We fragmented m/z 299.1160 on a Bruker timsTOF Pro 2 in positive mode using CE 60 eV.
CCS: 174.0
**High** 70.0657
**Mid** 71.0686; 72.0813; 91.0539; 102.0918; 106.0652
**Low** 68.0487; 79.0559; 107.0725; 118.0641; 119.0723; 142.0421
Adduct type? [M+H]+. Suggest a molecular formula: C14H19ClN2O3. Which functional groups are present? ester, amide, methoxy, secondary amine, benzene ring, aryl chloride. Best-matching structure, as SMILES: C(=O)(OC)C(CC)NCC(=O)Nc1ccc(C)cc1Cl. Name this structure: methyl 2-({[(2-chloro-4-methylphenyl)carbamoyl]methyl}amino)butanoate.
